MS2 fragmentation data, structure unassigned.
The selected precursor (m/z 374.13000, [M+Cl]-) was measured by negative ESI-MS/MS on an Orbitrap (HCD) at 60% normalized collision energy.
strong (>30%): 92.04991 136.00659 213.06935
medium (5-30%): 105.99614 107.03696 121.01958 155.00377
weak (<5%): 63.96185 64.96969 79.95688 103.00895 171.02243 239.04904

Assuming [M+Cl]-, subtracting the adduct gives 374.13000 - 34.9694 = 339.1606 Da for the neutral.
Tolerance 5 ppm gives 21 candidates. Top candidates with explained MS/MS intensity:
C10H26N7O2PS -0.1 ppm, 85%
C9H22FN9O2S +1.4 ppm, 85%
C16H25N3O3S -3.1 ppm, 99%
C14H19F2N7O -3.9 ppm, 82%
With C16H25N3O3S, the peak at m/z 79.95688 becomes O3S-; with C10H26N7O2PS it stays unassigned.
Fragment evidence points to C16H25N3O3S; deviation -3.1 ppm, 6 rings plus double bonds.
What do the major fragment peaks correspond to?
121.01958 C3H7NO2S-, loss of C13H18ClN2O
105.99614 C2H4NO2S-, loss of C14H21ClN2O
92.04991 C6H6N-, loss of C10H19ClN2O3S
64.96969 HO2S-, loss of C16H24ClN3O
63.96185 O2S-, loss of C16H25ClN3O
Compound: 4-{[(cyclohexylamino)carbonyl]amino}-N-isopropylbenzenesulfonamide. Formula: C16H25N3O3S. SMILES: CC(C)NS(=O)(=O)c1ccc(NC(=O)NC2CCCCC2)cc1.
